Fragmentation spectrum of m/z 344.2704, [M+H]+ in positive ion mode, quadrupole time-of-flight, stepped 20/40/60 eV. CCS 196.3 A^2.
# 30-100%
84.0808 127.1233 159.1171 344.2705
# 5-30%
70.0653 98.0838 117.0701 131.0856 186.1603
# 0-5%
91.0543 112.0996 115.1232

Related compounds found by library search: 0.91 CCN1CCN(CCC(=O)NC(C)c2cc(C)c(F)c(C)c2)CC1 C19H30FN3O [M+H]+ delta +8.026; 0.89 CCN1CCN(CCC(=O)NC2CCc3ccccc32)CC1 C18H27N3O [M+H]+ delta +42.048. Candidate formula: C21H33N3O. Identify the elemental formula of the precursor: C21H34N3O+. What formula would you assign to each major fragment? 159.1171 C12H15+; 127.1233 C7H15N2+; 117.0701 C9H9+; 84.0808 C5H10N+; 70.0653 C4H8N+. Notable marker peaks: 91.0543 = benzyl/tropylium. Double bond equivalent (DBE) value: 7. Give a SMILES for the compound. CCN1CCN(CCC(=O)NC(C)c2ccc3c(c2)CCCC3)CC1.
